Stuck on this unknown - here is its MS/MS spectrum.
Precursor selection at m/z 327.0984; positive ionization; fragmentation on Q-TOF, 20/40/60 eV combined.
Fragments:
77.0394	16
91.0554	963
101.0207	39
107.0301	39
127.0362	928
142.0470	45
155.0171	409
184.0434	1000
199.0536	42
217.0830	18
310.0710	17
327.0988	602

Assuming [M+H]+, subtracting the adduct gives 327.0984 - 1.0073 = 326.0911 Da for the neutral.
Elemental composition C15H16F2N2O2S (+3.3 ppm, RDBE 8), picked from 76 formulas within 10 ppm.
MS2 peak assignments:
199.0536 C8H11N2O2S+, loss of C7H6F2
184.0434 C8H10NO2S+, loss of C7H7F2N
155.0171 C7H7O2S+, loss of C8H10F2N2
142.0470 C7H6F2N+, loss of C8H11NO2S
127.0362 C7H5F2+, loss of C8H12N2O2S
For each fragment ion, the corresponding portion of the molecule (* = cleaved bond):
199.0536 *NCc1cccc(S(=O)(=O)NC)c1
184.0434 *Cc1cccc(S(=O)(=O)NC)c1
155.0171 *Cc1cccc(S(*)(=O)=O)c1
142.0470 *NCc1cc(F)ccc1F
Pretty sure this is 3-({[(2,5-difluorophenyl)methyl]amino}methyl)-N-methylbenzene-1-sulfonamide, C15H16F2N2O2S, SMILES CNS(=O)(=O)c1cccc(CNCc2cc(F)ccc2F)c1.
